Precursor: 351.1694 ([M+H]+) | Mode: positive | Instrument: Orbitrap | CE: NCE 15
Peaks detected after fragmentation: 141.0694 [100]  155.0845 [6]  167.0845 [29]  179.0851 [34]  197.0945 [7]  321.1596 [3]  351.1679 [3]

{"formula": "C21H22N2O3", "fragments": "197.0945 C14H13O+, 179.0851 C14H11+, 167.0845 C13H11+, 155.0845 C12H11+, 141.0694 C11H9+", "smiles": "CC(C)c1cc(C(=O)N2CC(OCc3cccc4ccccc34)C2)no1"}
